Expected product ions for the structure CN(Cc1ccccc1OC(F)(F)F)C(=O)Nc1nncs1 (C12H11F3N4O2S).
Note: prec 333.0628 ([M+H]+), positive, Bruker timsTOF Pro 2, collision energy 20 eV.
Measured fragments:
109.0450 : 2
127.9913 : 3 "C3H2N3OS+"
175.0369 : 100 "C8H6F3O+"
206.0793 : 11 "C9H11F3NO+"
276.0418 : 11
333.0634 : 17 "C12H12F3N4O2S+"
CCS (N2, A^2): 161.2
